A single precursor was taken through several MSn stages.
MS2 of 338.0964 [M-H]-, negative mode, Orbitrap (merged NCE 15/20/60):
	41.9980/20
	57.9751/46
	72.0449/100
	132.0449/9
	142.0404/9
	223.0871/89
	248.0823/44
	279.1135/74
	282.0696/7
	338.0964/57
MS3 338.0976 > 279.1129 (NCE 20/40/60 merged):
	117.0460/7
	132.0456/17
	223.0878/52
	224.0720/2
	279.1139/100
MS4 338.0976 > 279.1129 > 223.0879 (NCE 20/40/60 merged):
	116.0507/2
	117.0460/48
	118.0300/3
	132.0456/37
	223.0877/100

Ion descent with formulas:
C18H16N3O2S- -(CHNS)-> C17H15N2O2- -(C3H4O)-> C14H11N2O-
1. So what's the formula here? C18H17N3O2S
2. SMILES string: CCC(=O)NC(=S)Nc1ccc(-c2nc3cc(C)ccc3o2)cc1
3. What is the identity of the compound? N-[4-(5-methyl-1,3-benzoxazol-2-yl)phenyl]-N'-propionylthiourea
